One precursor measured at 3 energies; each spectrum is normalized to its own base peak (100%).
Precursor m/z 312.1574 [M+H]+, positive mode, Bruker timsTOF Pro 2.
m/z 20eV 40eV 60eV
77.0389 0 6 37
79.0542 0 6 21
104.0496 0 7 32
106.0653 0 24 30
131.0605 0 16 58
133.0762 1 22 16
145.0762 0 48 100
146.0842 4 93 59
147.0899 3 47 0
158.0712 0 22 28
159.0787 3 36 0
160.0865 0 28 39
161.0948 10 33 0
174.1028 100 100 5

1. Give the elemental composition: C15H17N7O
2. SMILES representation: Cc1ccc(NCc2noc(C3CC3)n2)cc1-n1nnnc1C
